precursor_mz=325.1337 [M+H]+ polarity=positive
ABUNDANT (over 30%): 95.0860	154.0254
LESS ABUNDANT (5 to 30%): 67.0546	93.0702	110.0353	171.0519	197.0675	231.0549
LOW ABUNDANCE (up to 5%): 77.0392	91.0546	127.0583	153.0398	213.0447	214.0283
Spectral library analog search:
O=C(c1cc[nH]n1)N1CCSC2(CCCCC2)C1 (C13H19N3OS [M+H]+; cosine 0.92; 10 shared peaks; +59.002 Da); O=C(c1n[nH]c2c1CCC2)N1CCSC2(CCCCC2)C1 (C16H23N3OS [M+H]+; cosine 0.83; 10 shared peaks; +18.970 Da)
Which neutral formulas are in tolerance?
C12H14F2N8O (+1.7 ppm), C14H20N4O3S (+2.5 ppm), C16H18F2N2O3 (-6.6 ppm), C17H22FO3P (-8.1 ppm); 49 CHNOPSFCl formulas within 10 ppm
What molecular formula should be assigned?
C14H20N4O3S
Label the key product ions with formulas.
171.0519 C5H7N4O3+, 154.0254 C5H4N3O3+, 95.0860 C7H11+, 93.0702 C7H9+, 67.0546 C5H7+
Enter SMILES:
Cc1[nH]nc(C(=O)N2CCSC3(CCCCC3)C2)c1[N+](=O)[O-]
Instrument:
Bruker timsTOF Pro 2
CE:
40 eV
Collision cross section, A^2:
173.4
